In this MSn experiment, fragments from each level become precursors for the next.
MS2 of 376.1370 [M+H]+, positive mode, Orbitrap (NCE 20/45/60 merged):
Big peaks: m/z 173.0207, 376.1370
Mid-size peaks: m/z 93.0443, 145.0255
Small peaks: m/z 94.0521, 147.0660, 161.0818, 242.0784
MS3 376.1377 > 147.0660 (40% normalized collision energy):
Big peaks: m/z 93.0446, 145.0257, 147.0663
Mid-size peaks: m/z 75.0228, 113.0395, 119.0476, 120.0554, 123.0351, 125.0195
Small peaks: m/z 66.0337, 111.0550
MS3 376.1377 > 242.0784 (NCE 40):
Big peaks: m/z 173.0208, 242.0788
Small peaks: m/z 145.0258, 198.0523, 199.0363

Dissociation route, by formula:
C18H17F3N5O+ -(C11H10F3NO)-> C7H7N4+
C18H17F3N5O+ -(C6H6N4)-> C12H11F3NO+
Formula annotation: C18H16F3N5O. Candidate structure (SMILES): C1CN(C(=O)c2ccc(C(F)(F)F)cc2)CCN1c1nnc2ccccn12. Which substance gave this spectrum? 1-{[1,2,4]TRIAZOLO[4,3-A]PYRIDIN-3-YL}-4-[4-(TRIFLUOROMETHYL)BENZOYL]PIPERAZINE.
